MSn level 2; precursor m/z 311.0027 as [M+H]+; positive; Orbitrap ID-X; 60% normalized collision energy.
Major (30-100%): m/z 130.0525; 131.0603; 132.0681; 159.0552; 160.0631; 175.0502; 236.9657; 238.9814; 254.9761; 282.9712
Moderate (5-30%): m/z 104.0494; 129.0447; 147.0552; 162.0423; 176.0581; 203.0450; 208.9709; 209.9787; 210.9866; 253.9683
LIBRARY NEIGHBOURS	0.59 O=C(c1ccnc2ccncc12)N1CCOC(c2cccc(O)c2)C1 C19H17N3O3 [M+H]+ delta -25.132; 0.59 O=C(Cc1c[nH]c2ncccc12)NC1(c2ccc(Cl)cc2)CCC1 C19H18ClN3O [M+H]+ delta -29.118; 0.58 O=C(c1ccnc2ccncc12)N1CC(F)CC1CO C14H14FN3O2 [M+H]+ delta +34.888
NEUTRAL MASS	309.9953
FORMULA	C12H11BrN2O3
FRAGMENTS	282.9712 C10H8BrN2O3+, 254.9761 C9H8BrN2O2+, 175.0502 C9H7N2O2+, 160.0631 C9H8N2O+, 159.0552 C9H7N2O+, 132.0681 C8H8N2+, 131.0603 C8H7N2+, 130.0525 C8H6N2+
SMILES	CCOC(=O)c1cnc2ccc(OC)nc2c1Br
NAME	Ethyl 4-bromo-6-methoxy-1,5-naphthyridine-3-carboxylate
